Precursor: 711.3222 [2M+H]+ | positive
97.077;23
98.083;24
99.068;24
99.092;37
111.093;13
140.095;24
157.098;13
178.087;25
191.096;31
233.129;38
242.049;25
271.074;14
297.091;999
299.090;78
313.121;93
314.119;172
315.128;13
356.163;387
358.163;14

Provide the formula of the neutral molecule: C16H25N3O4S. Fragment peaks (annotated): 356.163 C16H26N3O4S+; 313.121 C14H21N2O4S+; 233.129 C13H17N2O2+; 99.092 C5H11N2+. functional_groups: amide, tertiary amine, sulfonamide, benzene ring, piperazine. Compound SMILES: CC(C)NS(=O)(=O)c1ccc(OCC(=O)N2CCN(C)CC2)cc1. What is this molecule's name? 4-[2-(4-methylpiperazin-1-yl)-2-oxoethoxy]-N-(propan-2-yl)benzene-1-sulfonamide. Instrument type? Bruker timsTOF Pro 2. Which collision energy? 60 eV. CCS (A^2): 258.9.
